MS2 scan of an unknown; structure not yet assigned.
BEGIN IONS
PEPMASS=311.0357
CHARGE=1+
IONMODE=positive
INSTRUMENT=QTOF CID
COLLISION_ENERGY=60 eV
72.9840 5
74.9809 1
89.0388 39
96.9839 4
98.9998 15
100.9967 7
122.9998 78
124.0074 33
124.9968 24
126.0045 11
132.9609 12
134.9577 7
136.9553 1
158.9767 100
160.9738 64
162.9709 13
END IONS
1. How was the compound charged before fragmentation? [M+H]+
2. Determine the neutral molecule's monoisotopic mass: 310.0276
3. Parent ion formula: C14H13Cl2N2O2+
4. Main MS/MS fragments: 158.9767 C7H5Cl2+, 124.0074 C7H5Cl+, 122.9998 C7H4Cl+, 89.0388 C7H5+
5. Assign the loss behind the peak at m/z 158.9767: C7H8N2O2
6. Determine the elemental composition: C14H12Cl2N2O2
7. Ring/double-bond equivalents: 9
8. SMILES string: CC(=O)Nc1ccc(=O)n(Cc2ccc(Cl)c(Cl)c2)c1
9. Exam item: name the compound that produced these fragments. N-{1-[(3,4-dichlorophenyl)methyl]-6-oxo-1,6-dihydropyridin-3-yl}acetamide
